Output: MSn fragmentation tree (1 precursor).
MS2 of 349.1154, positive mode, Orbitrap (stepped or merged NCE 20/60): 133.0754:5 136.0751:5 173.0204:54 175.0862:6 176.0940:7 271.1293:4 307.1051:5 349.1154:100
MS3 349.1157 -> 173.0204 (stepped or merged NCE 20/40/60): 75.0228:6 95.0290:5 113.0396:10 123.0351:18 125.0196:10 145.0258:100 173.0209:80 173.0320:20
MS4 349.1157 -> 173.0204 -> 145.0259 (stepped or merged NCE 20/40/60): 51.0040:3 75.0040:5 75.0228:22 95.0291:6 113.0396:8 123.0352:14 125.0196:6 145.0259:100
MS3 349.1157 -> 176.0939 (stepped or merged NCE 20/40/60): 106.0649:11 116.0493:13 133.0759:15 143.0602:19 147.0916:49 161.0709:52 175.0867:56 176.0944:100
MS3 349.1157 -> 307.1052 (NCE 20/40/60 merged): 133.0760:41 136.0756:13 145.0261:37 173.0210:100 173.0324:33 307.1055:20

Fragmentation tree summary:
C18H16F3N2O2+ -(C10H12N2O)-> C8H4F3O+ -(CO)-> C7H4F3+
C18H16F3N2O2+ -(C8H4F3O)-> C10H12N2O+
C18H16F3N2O2+ -(C2H2O)-> C16H14F3N2O+
{"adduct": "[M+H]+", "formula": "C18H15F3N2O2", "smiles": "c12cc(NC(=O)c3ccc(C(F)(F)F)cc3)ccc1N(C)C(=O)CC2"}
